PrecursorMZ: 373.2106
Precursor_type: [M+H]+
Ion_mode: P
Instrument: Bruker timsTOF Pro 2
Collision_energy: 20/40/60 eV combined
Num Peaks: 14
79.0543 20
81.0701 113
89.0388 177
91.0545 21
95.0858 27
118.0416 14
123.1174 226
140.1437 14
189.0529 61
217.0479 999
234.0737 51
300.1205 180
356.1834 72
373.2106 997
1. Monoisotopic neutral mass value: 372.2025
2. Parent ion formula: C19H28F3N2O2+
3. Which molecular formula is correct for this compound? C19H27F3N2O2
4. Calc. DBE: 6
5. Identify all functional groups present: amide, secondary amine, benzene ring, piperidine, trifluoromethyl
6. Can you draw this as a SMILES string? CC1(C)CC(NC(=O)c2ccc(COCC(F)(F)F)cc2)CC(C)(C)N1
